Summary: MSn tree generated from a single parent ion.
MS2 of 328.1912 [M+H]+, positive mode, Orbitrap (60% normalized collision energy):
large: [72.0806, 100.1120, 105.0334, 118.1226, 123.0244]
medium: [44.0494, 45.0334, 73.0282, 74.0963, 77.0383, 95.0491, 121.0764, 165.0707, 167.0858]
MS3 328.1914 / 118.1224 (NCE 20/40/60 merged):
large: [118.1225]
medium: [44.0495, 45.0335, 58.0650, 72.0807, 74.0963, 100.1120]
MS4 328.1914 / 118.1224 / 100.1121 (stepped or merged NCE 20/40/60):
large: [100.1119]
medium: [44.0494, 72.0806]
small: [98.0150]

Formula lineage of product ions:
C20H26NO3+, minus C14H10O2 gives C6H16NO+, minus H2O gives C6H14N+
1. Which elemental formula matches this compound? C20H25NO3
2. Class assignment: Benzenoids > Benzene and substituted derivatives > Diphenylmethanes
3. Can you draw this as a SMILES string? CCN(CC)CCOC(=O)C(O)(c1ccccc1)c1ccccc1
4. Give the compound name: Benactyzine
